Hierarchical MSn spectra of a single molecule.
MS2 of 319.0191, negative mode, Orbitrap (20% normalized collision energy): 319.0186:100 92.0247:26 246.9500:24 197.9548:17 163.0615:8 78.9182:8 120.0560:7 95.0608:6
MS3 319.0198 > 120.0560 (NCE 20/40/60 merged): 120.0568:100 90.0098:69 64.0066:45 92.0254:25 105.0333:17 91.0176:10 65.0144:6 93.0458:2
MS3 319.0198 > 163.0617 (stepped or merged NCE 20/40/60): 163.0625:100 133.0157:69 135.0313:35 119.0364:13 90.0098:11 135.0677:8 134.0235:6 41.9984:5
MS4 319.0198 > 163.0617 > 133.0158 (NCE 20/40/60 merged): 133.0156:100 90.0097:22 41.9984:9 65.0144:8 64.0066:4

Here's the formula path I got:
C13H12BrN4O- -(C7H6BrNO)-> C6H6N3-
C13H12BrN4O- -(C6H5Br)-> C7H7N4O- -(C2H6)-> C5HN4O-
1. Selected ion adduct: [M-H]-
2. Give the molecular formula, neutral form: C13H13BrN4O
3. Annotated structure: n1(CC)cc(C=NNC(=O)c2ccc(Br)cc2)cn1
